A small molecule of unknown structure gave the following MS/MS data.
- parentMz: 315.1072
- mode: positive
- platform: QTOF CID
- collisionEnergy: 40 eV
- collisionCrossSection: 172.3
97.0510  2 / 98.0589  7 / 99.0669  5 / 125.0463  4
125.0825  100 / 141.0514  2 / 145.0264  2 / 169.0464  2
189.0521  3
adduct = [M+H]+
formula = C13H13F3N4O2
groups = amide; benzene ring; trifluoromethyl
name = N-(4-methyl-4H-1,2,4-triazol-3-yl)-2-[4-(trifluoromethyl)phenoxy]propanamide
smiles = CC(Oc1ccc(C(F)(F)F)cc1)C(=O)Nc1nncn1C
